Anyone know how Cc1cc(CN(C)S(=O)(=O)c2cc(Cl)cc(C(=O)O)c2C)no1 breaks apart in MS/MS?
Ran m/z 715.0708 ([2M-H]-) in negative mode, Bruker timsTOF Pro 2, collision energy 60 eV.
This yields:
82.031 6 C4H4NO-
125.017 15 C7H6Cl-
164.026 15
188.978 100 C7H6ClO2S-
189.032 5
189.035 18
218.001 3
218.004 6 C8H9ClNO2S-
